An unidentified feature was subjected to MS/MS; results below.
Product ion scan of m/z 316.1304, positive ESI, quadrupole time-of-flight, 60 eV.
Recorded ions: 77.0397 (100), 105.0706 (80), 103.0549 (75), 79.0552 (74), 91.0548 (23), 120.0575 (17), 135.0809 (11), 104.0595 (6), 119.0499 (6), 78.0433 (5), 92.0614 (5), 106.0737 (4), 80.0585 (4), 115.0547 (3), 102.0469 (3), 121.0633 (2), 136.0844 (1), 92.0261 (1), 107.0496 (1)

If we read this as [M+H]+, the neutral should be 316.1304 - 1.0073 = 315.1231 Da.
Entry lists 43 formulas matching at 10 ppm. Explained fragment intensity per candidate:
C13H18FN3O5 +0.2 ppm, 98%
C9H17N9O2S +1.7 ppm, 98%
C16H17N3O4 +3.9 ppm, 98%
C11H18ClN7O2 +6.6 ppm, 98%
Result: C16H17N3O4 (+3.9 ppm, RDBE 10). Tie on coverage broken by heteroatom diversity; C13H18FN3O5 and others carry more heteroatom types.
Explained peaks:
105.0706 C8H9+, loss of C8H9N3O4
103.0549 C8H7+, loss of C8H11N3O4
91.0548 C7H7+, loss of C9H11N3O4; benzyl/tropylium
79.0552 C6H7+, loss of C10H11N3O4
77.0397 C6H5+, loss of C10H13N3O4; phenyl
Pieces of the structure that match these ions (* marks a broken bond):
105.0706 *CCc1ccccc1*
103.0549 *CCc1ccccc1*
91.0548 *Cc1ccccc1*
79.0552 *c1ccccc1*
Verdict: COc1ccccc1CCN(C)C(=O)c1cnc(C(=O)O)cn1 (formula C16H17N3O4).
